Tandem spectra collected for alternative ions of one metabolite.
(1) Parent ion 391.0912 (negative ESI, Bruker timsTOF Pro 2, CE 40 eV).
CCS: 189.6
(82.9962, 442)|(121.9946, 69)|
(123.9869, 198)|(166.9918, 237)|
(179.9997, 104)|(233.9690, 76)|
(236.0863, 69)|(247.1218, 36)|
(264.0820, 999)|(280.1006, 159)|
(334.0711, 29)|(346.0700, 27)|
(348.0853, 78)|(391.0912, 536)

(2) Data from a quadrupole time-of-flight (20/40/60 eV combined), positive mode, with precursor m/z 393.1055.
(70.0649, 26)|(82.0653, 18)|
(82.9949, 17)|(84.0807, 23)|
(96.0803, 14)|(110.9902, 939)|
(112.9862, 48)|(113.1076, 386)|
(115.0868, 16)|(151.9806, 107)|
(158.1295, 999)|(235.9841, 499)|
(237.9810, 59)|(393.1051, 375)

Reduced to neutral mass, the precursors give 392.0985 from 391.0912 as [M-H]-; 392.0982 from 393.1055 as [M+H]+.
Question: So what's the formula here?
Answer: C17H20N4O3S2
Question: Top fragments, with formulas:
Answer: from the [M+H]+ precursor, 235.9841 C10H6NO2S2+, 158.1295 C7H16N3O+, 151.9806 C6H2NO2S+, 113.1076 C6H13N2+, 110.9902 C5H3OS+
Question: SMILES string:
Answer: NC(=O)CN1CCCN(C(=O)c2ccsc2NC(=O)c2cccs2)CC1
